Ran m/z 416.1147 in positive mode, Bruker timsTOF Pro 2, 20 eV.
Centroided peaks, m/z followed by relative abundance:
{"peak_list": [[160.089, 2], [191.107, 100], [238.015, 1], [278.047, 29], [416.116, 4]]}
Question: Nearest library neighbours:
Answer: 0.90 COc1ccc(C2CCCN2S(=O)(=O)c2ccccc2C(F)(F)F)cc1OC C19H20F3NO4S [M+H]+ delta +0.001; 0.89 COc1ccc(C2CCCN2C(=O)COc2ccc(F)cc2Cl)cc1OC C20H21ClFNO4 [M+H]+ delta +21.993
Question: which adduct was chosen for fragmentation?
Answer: [M+H]+
Question: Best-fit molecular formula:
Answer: C19H20F3NO4S
Question: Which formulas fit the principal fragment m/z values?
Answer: 278.047 C11H11F3NO2S+
Question: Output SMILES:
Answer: c1cc(S(=O)(=O)N2CCCC2c2ccc(OC)c(OC)c2)ccc1C(F)(F)F
